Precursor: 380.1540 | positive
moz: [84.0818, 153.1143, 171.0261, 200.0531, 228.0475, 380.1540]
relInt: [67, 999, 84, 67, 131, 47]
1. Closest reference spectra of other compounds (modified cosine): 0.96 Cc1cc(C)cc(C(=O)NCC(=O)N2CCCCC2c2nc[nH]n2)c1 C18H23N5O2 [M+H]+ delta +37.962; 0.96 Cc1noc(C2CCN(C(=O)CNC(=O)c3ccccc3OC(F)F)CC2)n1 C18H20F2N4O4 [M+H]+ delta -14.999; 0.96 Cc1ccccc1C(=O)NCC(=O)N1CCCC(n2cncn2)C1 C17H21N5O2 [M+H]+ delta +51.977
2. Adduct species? [M+H]+
3. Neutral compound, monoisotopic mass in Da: 379.1456
4. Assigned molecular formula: C17H19F2N5O3
5. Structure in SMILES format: C(NC(=O)c1ccccc1OC(F)F)C(=O)N1CCCCC1c1nc[nH]n1
6. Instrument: Bruker timsTOF Pro 2
7. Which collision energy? 20 eV
8. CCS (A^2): 183.0
